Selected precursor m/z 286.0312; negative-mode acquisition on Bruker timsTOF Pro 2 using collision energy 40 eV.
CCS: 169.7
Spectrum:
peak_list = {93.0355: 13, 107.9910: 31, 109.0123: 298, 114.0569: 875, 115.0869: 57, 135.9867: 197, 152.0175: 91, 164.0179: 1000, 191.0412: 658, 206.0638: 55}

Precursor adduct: [M-H]-
What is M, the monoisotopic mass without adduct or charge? 287.0383
Determine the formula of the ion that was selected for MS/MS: C12H13ClNO3S-
Peak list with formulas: 206.0638 C11H12NOS-; 191.0412 C10H9NOS-; 164.0179 C8H6NOS-; 152.0175 C7H6NOS-; 135.9867 C6H2NOS-; 114.0569 C5H8NO2-; 109.0123 C6H5S-
Can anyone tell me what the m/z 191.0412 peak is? C10H9NOS-
What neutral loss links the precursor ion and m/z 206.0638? CHClO2
Deduce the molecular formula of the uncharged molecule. C12H14ClNO3S
What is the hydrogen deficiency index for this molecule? 6
Key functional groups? carboxylic acid, amide, pyrrolidine, thiophene, aryl chloride
Q: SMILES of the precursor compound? CC(C(=O)N1CCC(C(=O)O)C1)c1ccc(Cl)s1
What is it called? 1-[2-(5-chlorothiophen-2-yl)propanoyl]pyrrolidine-3-carboxylic acid
